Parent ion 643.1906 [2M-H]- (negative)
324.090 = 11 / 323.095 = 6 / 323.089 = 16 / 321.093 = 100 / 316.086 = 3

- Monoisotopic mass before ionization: 322.0997
- Which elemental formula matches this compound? C15H16ClFN4O
- Precursor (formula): C30H31Cl2F2N8O2-
- Equivalents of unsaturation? 9
- Instrument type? Bruker timsTOF Pro 2
- CE: 40 eV
- CCS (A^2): 235.1
